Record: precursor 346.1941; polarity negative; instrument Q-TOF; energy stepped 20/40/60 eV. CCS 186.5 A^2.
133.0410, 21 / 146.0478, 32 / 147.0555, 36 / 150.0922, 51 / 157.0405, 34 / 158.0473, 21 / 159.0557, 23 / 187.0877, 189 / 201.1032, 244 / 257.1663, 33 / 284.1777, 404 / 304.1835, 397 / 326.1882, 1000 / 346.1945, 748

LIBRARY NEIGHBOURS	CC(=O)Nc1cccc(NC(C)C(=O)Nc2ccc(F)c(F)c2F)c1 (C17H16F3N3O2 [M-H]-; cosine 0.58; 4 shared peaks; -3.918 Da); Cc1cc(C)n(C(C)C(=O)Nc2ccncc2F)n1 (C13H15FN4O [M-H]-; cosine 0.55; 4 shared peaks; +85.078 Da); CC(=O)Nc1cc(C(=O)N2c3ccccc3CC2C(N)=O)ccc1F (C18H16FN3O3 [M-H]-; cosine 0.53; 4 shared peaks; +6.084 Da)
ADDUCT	[M-H]-
FORMULA	C19H26FN3O2
NEUTRAL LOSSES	FH (hydrogen fluoride) to 326.1882; C2H2O (ketene) to 304.1835
SMILES	CC(=O)N1CCCCC1CC(=O)Nc1c(F)cccc1N1CCCC1
NAME	2-(1-acetylpiperidin-2-yl)-N-[2-fluoro-6-(pyrrolidin-1-yl)phenyl]acetamide
